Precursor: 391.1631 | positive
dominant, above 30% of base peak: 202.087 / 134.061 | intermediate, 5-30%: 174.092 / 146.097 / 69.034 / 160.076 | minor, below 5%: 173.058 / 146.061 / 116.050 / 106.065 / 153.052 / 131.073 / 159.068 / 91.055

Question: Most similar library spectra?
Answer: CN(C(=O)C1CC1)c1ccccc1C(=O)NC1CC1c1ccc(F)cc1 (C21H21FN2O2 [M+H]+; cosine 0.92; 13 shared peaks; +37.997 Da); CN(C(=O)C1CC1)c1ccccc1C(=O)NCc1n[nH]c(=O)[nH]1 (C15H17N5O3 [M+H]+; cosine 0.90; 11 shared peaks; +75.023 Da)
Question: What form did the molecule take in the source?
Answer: [M+H]+
Question: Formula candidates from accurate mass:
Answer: C21H21F3N2O2 (+0.8 ppm), C17H31N2O2PS2 (-1.6 ppm), C17H28Cl2N4O2 (-8.0 ppm); 120 CHNOPSFCl formulas within 10 ppm
Question: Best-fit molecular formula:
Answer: C21H21F3N2O2
Question: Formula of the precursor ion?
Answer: C21H22F3N2O2+
Question: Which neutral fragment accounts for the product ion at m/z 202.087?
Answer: C9H10F3N
Question: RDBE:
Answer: 11
Question: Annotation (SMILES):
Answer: CN(C(=O)C1CC1)c1ccccc1C(=O)NCCc1ccc(C(F)(F)F)cc1
Question: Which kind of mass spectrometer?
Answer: Bruker timsTOF Pro 2
Question: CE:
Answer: 40 eV
Question: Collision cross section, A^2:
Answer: 183.6
